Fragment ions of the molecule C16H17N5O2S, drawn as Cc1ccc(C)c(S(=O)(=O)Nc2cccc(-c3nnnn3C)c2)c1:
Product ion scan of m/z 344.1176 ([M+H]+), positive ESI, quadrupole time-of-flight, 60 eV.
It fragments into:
105.058 100
132.069 32
91.042 16
91.055 12
90.035 9
118.053 8
104.050 4
77.039 3
78.047 3
79.055 3
117.046 3
106.078 2
103.055 2
Ion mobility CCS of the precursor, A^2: 182.9
